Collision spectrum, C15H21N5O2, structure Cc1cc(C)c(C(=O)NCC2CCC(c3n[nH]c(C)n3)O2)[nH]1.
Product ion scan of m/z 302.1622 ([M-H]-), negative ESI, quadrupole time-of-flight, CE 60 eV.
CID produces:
Dominant: 122.0721 [C6H8N3-]
Intermediate: 94.0651 [C6H8N-],121.0640,95.0475
Minor: 82.0399 [C3H4N3-],181.1092 [C8H13N4O-],96.0560 [C4H6N3-],110.0356 [C4H4N3O-],108.0559 [C5H6N3-]
CCS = 172.1
